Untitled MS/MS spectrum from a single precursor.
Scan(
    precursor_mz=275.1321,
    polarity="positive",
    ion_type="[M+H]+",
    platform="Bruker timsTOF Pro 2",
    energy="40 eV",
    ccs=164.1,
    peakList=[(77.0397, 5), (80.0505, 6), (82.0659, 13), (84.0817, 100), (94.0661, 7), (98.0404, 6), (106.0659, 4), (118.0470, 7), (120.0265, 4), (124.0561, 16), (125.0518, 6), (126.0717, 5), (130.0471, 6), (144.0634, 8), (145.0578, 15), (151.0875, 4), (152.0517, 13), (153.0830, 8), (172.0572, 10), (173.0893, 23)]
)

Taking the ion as [M+H]+, the neutral mass is 275.1321 - 1.0073 = 274.1248 Da.
Within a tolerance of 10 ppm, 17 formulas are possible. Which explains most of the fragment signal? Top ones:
C12H20FN2O2P +0.7 ppm, 88%
C8H17F3N4O3 -1.6 ppm, 77%
C11H16F2N4O2 +2.5 ppm, 100%
C11H19FN4OS -5.6 ppm, 74%
C14H15FN4O +6.7 ppm, 76%
In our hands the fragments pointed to C11H16F2N4O2: +2.5 ppm, RDBE 5.
Peak-by-peak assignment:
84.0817 C5H10N+, loss of C6H7F2N3O2; tetrahydropyridinium (piperidine type)
82.0659 C5H8N+, loss of C6H9F2N3O2
Give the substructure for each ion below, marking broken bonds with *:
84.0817 *C1CCNCC1
82.0659 *C1CCNCC1
The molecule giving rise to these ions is CCOC(=O)c1nnn(C2CCNCC2)c1C(F)F (C11H16F2N4O2).
